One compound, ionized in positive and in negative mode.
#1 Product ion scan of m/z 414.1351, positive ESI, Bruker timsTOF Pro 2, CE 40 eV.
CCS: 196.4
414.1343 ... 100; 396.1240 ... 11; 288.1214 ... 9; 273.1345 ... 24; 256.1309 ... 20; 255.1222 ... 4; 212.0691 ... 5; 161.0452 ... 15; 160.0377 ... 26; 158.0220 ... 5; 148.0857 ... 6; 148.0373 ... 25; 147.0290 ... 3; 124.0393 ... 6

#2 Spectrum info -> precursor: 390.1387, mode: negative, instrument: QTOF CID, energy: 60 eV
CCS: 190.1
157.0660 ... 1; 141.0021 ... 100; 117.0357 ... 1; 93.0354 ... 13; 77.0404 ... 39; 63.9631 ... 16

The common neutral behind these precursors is 391.1459 from 414.1351 as [M+Na]+, 391.1460 from 390.1387 as [M-H]-.
{"formula": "C20H25NO5S", "fragments": "from the [M-H]- precursor, 141.0021 C6H5O2S-; 93.0354 C6H5O-; 77.0404 C6H5-; 63.9631 O2S-", "smiles": "C1CCCCCC1(O)CNC(=O)c1occc1CS(=O)(=O)c1ccccc1", "name": "3-[(benzenesulfonyl)methyl]-N-[(1-hydroxycycloheptyl)methyl]furan-2-carboxamide"}
